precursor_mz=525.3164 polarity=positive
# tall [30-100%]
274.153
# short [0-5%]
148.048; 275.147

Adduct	[2M+Na]+
Formula	C13H21N3O2
Fragments	274.153 C13H21N3NaO2+, 148.048 C5H7N3NaO+
Smiles	CCCC(CCC)C(=O)Nc1nccn(C)c1=O
Instrument	Bruker timsTOF Pro 2
Collision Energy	60 eV
Ccs	238.4
